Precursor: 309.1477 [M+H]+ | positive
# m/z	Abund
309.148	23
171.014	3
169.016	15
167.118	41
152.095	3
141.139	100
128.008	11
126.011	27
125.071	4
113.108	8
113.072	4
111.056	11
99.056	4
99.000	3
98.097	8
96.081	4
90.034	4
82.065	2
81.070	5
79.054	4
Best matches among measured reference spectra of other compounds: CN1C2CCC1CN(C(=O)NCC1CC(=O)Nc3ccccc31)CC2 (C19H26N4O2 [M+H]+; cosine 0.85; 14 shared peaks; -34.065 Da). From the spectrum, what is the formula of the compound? C15H21ClN4O. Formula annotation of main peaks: 169.016 C7H6ClN2O+; 167.118 C9H15N2O+; 141.139 C8H17N2+; 126.011 C6H5ClN+; 111.056 C5H7N2O+. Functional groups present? tertiary amine; urea; pyridine; pyrrolidine; aryl chloride. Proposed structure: CN1C2CCC1CN(C(=O)NCc1ccc(Cl)cn1)CC2. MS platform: Bruker timsTOF Pro 2. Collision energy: 20/40/60 eV combined. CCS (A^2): 171.7.
